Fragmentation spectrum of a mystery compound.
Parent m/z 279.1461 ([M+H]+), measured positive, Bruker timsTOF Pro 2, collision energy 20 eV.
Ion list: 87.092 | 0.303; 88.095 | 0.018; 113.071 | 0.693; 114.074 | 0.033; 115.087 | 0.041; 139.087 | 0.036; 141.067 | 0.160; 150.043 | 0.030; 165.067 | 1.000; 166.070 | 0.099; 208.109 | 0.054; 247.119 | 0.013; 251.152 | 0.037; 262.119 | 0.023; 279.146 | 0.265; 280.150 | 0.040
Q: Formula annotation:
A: C13H18N4O3
Q: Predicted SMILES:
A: COc1ncc(C)cc1NC(=O)N1CCNC(=O)C1C
